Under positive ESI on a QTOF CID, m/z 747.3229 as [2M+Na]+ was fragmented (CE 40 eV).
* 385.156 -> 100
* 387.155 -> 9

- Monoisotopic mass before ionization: 362.1664
- Which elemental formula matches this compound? C19H26N2O3S
